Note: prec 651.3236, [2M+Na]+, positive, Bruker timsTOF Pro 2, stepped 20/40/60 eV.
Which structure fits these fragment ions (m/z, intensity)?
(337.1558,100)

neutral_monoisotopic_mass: 314.1664. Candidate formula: C15H26N2O3S. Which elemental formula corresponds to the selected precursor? C30H52N4NaO6S2+. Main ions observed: 337.1558 C15H26N2NaO3S+. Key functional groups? amide; sulfonamide; piperidine; pyrrolidine. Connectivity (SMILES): O=C(C1CCCC1)N1CCCC(S(=O)(=O)N2CCCC2)C1.
